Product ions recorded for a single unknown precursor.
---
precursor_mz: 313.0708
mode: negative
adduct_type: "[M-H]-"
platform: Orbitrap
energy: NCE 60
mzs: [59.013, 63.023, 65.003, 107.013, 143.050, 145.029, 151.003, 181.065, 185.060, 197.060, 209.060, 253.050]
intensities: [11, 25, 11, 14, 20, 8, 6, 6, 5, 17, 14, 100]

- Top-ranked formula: C17H14O6
- Can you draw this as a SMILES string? c1cccc(C2Oc3cc(O)cc(O)c3C(=O)C2OC(C)=O)c1
